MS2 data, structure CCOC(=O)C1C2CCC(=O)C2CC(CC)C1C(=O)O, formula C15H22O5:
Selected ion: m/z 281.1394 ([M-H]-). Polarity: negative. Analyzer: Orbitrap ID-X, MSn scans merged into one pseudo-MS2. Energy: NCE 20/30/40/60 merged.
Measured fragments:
| m/z | rel. int. |
|---|---|
| 41.003 | 3 |
| 81.034 | 3 |
| 99.009 | 3 |
| 107.050 | 6 |
| 121.102 | 3 |
| 131.086 | 2 |
| 133.066 | 3 |
| 135.081 | 12 |
| 139.040 | 2 |
| 149.097 | 7 |
| 161.097 | 7 |
| 162.069 | 6 |
| 163.076 | 3 |
| 163.113 | 70 |
| 173.097 | 3 |
| 189.092 | 2 |
| 191.107 | 52 |
| 207.102 | 9 |
| 235.097 | 100 |
| 281.138 | 8 |
